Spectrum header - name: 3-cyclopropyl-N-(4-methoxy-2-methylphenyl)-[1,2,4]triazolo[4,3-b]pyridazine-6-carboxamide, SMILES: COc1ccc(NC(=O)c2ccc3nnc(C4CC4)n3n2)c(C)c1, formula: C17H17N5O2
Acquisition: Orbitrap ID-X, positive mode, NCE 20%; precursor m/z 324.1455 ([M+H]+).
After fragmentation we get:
strong (>30%): 324.145
medium (5-30%): 136.076 161.082 164.070
